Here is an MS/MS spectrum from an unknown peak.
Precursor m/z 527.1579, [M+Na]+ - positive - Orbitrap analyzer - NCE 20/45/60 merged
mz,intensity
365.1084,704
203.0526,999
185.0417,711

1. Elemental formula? C18H32O16
2. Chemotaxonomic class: Organic oxygen compounds > Organooxygen compounds > Carbohydrates and carbohydrate conjugates
3. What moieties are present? alcohol; glycoside
4. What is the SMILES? OCC1OC(OC2C(O)C(CO)OC2(CO)OC2OC(CO)C(O)C(O)C2O)C(O)C(O)C1O
5. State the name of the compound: Melezitose
